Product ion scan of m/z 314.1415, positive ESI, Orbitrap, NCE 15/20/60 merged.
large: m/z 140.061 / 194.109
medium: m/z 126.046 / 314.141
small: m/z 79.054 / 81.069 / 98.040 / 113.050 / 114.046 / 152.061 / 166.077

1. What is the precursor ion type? [M+H]+
2. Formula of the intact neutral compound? C16H16FN5O
3. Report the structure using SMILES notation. N#Cc1ccnc(OCC2CCCN(c3ncc(F)cn3)C2)c1
